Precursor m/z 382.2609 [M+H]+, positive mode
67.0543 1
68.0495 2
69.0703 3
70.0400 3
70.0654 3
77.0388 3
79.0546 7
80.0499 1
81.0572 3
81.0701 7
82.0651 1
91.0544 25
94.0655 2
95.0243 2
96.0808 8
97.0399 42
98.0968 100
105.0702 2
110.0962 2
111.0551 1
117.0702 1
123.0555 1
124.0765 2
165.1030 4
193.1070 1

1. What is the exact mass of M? 381.2529
2. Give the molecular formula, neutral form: C22H31N5O
3. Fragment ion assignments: 98.0968 C6H12N+, 97.0399 C4H5N2O+, 96.0808 C6H10N+, 91.0544 C7H7+, 81.0701 C6H9+
4. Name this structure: N-[(1-benzylcyclopentyl)methyl]-4-[(1H-1,2,3-triazol-1-yl)methyl]piperidine-1-carboxamide
5. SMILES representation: O=C(NCC1(Cc2ccccc2)CCCC1)N1CCC(Cn2ccnn2)CC1
6. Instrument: Bruker timsTOF Pro 2
7. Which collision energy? 60 eV
8. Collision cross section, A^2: 187.9
